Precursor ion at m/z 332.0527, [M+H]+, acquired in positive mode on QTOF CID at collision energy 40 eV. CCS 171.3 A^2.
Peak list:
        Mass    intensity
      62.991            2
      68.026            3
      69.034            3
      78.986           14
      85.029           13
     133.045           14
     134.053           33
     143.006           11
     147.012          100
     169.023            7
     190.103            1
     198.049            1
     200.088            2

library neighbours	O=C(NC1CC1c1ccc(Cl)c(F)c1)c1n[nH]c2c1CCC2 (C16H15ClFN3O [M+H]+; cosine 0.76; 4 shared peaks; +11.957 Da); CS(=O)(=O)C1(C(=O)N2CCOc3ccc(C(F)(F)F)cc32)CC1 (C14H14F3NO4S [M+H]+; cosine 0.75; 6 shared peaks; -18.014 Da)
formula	C14H15ClFNO3S
smiles	CS(=O)(=O)C1(C(=O)NC2CC2c2c(F)cccc2Cl)CC1
